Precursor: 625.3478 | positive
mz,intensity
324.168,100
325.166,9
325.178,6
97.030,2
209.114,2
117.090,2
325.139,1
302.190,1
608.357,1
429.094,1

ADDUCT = [2M+Na]+
FORMULA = C17H23N3O2
SMILES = NC(=O)C1CCN(C(=O)CN2CCc3ccccc3C2)CC1
INSTRUMENT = Bruker timsTOF Pro 2
COLLISION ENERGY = 20 eV
CCS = 240.6
